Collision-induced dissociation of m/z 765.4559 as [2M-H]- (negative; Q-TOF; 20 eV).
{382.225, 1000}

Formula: C21H29N5O2
Fragments: 382.225 C21H28N5O2-
